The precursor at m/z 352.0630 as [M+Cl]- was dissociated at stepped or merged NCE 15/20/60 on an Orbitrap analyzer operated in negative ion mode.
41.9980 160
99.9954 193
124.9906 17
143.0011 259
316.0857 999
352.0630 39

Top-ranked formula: C16H16ClN3O2
Write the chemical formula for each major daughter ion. 316.0857 C16H15ClN3O2-, 143.0011 C5H4ClN2O-, 99.9954 C4H3ClN-
Which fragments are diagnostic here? 41.9980 = cyanate
Unsaturation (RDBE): 10
Enter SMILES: O=C1CCC(NC(=O)c2cc(Cl)c[nH]2)C(c2ccccc2)N1
